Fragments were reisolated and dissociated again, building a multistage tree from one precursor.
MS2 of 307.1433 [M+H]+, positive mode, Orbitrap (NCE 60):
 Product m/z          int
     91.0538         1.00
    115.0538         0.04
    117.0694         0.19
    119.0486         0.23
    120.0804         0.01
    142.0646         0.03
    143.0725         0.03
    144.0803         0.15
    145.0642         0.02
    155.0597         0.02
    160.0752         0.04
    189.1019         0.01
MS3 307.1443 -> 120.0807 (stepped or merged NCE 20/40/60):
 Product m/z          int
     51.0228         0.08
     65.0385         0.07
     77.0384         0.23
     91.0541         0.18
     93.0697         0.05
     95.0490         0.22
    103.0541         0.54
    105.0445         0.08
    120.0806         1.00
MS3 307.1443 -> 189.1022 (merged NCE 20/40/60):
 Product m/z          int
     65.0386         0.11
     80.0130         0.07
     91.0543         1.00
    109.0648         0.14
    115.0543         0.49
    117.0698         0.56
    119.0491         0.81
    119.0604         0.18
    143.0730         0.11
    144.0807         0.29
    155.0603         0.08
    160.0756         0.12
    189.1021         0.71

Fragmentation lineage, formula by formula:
C19H19N2O2+ -(C11H9NO2)-> C8H10N+
C19H19N2O2+ -(C8H6O)-> C11H13N2O+
Formula: C19H18N2O2
Smiles: Cc1ccc(-c2cc(CNC(=O)Cc3ccccc3)no2)cc1
